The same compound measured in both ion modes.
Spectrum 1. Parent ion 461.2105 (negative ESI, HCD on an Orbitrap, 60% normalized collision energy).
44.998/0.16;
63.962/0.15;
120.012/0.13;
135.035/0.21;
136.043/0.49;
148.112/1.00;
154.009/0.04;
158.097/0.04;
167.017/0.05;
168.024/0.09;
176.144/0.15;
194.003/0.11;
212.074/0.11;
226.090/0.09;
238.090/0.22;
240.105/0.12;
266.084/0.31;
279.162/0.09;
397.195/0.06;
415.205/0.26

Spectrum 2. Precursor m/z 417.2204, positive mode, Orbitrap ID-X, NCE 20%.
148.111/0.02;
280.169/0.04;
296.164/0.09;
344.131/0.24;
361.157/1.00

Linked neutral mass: 416.2123 from 461.2105 as [M+HCOO]-, 416.2131 from 417.2204 as [M+H]+
formula	C23H32N2O3S
fragments	from the [M+H]+ precursor, 361.157 C19H25N2O3S+, 344.131 C19H22NO3S+, 280.169 C19H22NO+
smiles	CCc1cccc(CC)c1NC(=O)CCc1ccc(S(=O)(=O)NC(C)(C)C)cc1
